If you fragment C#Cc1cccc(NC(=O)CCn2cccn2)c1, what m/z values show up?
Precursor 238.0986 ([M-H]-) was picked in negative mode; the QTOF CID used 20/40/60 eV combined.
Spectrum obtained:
Tall (30-100%): [67.0305; 238.0983]
Medium (5-30%): [116.0513; 170.0606]
